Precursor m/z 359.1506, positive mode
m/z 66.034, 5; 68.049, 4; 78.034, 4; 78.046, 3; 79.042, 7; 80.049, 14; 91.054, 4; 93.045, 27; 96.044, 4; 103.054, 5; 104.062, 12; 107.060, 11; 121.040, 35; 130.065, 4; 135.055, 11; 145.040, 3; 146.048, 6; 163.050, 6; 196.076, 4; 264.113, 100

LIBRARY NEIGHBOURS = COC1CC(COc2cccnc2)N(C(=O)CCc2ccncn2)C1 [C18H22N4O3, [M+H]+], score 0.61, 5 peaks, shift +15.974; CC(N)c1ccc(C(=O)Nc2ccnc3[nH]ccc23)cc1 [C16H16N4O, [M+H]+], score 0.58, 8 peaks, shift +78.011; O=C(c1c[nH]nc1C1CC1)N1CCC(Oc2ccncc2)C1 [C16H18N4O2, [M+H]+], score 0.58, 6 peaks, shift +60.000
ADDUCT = [M+H]+
FORMULA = C21H18N4O2
FRAGMENTS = 264.113 C16H14N3O+, 104.062 C8H8+, 93.045 C5H5N2+, 80.049 C5H6N+, 79.042 C5H5N+
DIAGNOSTIC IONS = 91.054 = benzyl/tropylium
SMILES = c1ccc(-c2cc(Cc3ccc(COc4ccccn4)cc3)no2)c(N)n1
INSTRUMENT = Orbitrap ID-X, MSn scans merged into one pseudo-MS2
COLLISION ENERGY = merged NCE 15/20/40/60
